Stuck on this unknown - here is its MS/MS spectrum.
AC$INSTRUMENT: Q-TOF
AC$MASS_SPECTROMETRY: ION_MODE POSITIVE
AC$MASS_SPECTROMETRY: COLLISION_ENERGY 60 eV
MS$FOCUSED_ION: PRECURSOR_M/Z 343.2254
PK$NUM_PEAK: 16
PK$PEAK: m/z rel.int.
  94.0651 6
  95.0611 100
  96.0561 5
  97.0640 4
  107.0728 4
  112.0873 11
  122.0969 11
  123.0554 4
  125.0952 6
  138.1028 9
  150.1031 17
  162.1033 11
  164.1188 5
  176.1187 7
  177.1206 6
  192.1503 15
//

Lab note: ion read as [M+H]+, so M = 343.2254 - 1.0073 = 342.2181 Da.
Formula: C18H26N6O, +3.8 ppm, RDBE 9 (one of 24 candidates at 10 ppm).
Can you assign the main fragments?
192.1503 C11H18N3+, loss of C7H9N3O
176.1187 C10H14N3+, loss of C8H13N3O
162.1033 C9H12N3+, loss of C9H15N3O
150.1031 C8H12N3+, loss of C10H15N3O
138.1028 C7H12N3+, loss of C11H15N3O
122.0969 C8H12N+, loss of C10H15N5O
112.0873 C5H10N3+, loss of C13H17N3O
95.0611 C5H7N2+, loss of C13H20N4O
94.0651 C6H8N+, loss of C12H19N5O
Rough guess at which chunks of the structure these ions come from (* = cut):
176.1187 *C(c1nc(C(C)C)n[nH]1)C(*)C1CC1
138.1028 *CC(*)c1nc(C(C)C)n[nH]1
112.0873 *c1nc(C(C)C)n[nH]1
95.0611 *Cn1ccc(C)n1
Compound: Cc1ccn(CC(=O)N2CC(c3nc(C(C)C)n[nH]3)C(C3CC3)C2)n1; Formula: C18H26N6O
